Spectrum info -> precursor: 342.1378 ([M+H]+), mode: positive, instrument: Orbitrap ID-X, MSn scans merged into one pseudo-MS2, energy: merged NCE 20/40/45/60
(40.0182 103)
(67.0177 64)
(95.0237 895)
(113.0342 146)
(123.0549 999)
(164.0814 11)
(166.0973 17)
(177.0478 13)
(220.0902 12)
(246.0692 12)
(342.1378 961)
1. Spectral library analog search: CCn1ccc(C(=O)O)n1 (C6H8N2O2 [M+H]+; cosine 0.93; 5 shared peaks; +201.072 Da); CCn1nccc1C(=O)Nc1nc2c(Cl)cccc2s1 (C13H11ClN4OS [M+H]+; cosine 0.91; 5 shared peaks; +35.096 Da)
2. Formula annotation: C17H19N5OS
3. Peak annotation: 123.0549 C6H7N2O+, 95.0237 C4H3N2O+, 40.0182 C2H2N+
4. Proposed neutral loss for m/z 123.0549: C11H13N3S
5. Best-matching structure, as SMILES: CCn1nccc1C(=O)N1CCN(c2nc3ccccc3s2)CC1
